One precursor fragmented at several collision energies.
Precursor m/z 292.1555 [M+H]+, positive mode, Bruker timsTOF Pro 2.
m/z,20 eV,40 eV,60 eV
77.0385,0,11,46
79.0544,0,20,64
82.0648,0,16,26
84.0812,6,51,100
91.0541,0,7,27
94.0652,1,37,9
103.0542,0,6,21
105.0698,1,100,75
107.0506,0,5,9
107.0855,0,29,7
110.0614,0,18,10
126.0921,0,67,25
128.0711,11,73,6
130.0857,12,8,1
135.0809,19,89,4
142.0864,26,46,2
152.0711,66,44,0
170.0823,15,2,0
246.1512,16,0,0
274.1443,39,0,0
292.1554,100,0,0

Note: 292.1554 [C16H22NO4+] is the top peak at low CE, replaced by 84.0812 [C5H10N+] once the energy is high.
Identify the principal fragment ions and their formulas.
274.1443 C16H20NO3+, 246.1512 C15H20NO2+, 170.0823 C8H12NO3+, 152.0711 C8H10NO2+, 142.0864 C7H12NO2+, 135.0809 C9H11O+, 130.0857 C6H12NO2+, 128.0711 C6H10NO2+
Formula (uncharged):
C16H21NO4
Report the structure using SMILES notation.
Cc1ccc(OCC(=O)N2CCCC(C(=O)O)C2)cc1C
